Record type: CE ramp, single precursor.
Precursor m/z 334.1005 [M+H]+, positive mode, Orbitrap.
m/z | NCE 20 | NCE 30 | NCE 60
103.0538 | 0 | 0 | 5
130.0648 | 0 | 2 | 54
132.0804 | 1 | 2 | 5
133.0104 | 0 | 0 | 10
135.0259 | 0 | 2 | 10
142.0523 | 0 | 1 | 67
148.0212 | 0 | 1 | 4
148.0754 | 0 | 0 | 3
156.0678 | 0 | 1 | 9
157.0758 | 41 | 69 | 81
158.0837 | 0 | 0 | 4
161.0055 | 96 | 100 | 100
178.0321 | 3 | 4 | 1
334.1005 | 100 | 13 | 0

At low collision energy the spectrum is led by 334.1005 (C19H16N3OS+); at high energy, 161.0055 (C9H5OS+) takes over.
Question: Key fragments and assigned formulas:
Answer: 161.0055 C9H5OS+, 157.0758 C10H9N2+, 142.0523 C9H6N2+, 135.0259 C8H7S+, 133.0104 C8H5S+, 130.0648 C9H8N+
Question: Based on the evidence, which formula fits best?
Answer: C19H15N3OS
Question: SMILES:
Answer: c1ccc2c(C=NNC(=O)c3csc4ccccc34)c(C)[nH]c2c1
